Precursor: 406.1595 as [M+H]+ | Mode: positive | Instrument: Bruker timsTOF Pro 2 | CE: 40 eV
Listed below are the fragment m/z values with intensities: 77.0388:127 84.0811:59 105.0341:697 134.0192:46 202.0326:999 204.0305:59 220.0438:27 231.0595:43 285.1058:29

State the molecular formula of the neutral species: C23H23N3O2S. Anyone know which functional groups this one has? amide, benzene ring, piperidine, thiazole. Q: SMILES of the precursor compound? O=C(NC1CCN(C(=O)c2csc(Cc3ccccc3)n2)CC1)c1ccccc1.
